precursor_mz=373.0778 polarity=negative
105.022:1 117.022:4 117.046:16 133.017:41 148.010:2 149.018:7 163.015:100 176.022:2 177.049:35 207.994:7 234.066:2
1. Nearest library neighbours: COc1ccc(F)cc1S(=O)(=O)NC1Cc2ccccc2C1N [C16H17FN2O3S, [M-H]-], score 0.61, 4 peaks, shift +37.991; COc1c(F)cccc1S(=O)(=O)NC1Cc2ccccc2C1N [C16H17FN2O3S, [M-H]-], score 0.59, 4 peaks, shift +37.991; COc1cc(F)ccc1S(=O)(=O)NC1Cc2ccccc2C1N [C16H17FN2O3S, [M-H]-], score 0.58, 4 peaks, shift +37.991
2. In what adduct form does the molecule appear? [M-H]-
3. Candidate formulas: C17H15FN4O3S (+0.5 ppm), C11H21Cl2FN6OS (-2.1 ppm), C12H10F4N8O2 (-3.2 ppm), C19H18O6S (+7.1 ppm), C14H19ClN4O4S (+9.4 ppm); 158 CHNOPSFCl formulas within 10 ppm
4. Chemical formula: C17H15FN4O3S
5. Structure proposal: c1cc([N+](=O)[O-])cc(NC(=O)CSc2nc3ccccc3n2CC)c1F
6. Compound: 2-[(1-ethyl-1H-1,3-benzodiazol-2-yl)sulfanyl]-N-(2-fluoro-5-nitrophenyl)acetamide
7. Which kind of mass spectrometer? Bruker timsTOF Pro 2
8. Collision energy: 40 eV
9. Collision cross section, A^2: 187.5
